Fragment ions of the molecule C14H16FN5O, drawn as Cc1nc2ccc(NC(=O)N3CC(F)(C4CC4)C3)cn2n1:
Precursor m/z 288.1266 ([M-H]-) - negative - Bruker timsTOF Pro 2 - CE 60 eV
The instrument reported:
Strong | 118.030 / 158.023 / 173.047
Medium | 146.033 / 155.061
Collision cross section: 181.4
